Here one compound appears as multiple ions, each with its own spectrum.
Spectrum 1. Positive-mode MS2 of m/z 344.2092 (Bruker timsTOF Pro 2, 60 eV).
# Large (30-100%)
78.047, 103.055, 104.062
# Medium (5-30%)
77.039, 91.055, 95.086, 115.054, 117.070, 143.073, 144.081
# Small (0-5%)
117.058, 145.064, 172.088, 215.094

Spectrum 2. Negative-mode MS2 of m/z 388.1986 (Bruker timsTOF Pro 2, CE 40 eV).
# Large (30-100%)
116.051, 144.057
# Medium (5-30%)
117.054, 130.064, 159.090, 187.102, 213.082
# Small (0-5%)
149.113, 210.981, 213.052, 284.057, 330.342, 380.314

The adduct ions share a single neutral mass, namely 343.2019 from 344.2092 as [M+H]+; 343.2004 from 388.1986 as [M+HCOO]-.
Chemical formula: C18H25N5O2
Identify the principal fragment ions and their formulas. from the [M+H]+ precursor, 104.062 C8H8+, 103.055 C8H7+, 95.086 C7H11+, 78.047 C6H6+, 77.039 C6H5+
Structural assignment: CC(NC(=O)NCCC1CCCCO1)c1ccc(-n2ccnn2)cc1
